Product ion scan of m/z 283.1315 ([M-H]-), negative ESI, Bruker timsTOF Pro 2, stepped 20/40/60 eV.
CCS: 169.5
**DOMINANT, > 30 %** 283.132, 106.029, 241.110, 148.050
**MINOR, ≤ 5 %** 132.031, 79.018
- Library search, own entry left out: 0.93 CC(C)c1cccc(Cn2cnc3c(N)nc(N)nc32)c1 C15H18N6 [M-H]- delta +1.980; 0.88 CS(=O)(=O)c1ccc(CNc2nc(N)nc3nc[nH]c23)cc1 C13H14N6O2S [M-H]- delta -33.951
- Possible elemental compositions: C16H19F3O (-0.1 ppm), C14H16N6O (+0.8 ppm), C14H24N2S2 (+2.4 ppm), C11H22F2N2O2S (+6.2 ppm), C10H24N2O5S (-6.4 ppm); 25 CHNOPSFCl formulas within 10 ppm
- Top-ranked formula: C14H16N6O
- Formula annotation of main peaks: 132.031 C5H2N5-
- Please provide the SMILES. COCc1ccc(CNc2nc(N)nc3nc[nH]c23)cc1
- Assigned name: N6-{[4-(methoxymethyl)phenyl]methyl}-7H-purine-2,6-diamine
